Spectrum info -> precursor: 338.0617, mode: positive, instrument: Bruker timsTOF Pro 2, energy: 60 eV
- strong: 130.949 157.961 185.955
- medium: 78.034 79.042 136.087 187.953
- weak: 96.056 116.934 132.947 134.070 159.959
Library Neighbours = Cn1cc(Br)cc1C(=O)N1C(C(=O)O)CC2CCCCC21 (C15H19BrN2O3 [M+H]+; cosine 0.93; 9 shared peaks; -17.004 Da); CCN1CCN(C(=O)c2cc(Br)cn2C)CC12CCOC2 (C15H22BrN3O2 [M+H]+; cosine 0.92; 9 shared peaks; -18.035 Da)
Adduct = [M+H]+
Formula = C13H16BrN5O
Groups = amide, aryl bromide
Smiles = Cn1cc(Br)cc1C(=O)NCCc1nncn1C1CC1
